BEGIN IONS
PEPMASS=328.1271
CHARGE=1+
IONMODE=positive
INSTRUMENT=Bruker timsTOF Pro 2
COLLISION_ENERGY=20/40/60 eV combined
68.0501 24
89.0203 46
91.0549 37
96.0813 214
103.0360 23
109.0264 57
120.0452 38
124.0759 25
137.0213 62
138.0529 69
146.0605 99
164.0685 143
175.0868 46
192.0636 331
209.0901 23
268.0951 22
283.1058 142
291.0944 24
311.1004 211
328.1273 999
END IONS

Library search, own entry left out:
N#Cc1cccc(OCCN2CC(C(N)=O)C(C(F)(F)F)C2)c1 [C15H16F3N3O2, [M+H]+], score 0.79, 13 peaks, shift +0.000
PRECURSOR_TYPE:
[M+H]+
Possible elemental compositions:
C7H18ClF4N7O (+0.2 ppm), C15H16F3N3O2 (+1.1 ppm), C18H18FN3S (-2.2 ppm), C14H27Cl2NOS (+2.4 ppm), C15H19F2N3OS (-5.7 ppm); 53 CHNOPSFCl formulas within 10 ppm
Neutral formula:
C15H16F3N3O2
What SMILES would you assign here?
NC(=O)C1CN(CCOc2ccccc2C#N)CC1C(F)(F)F
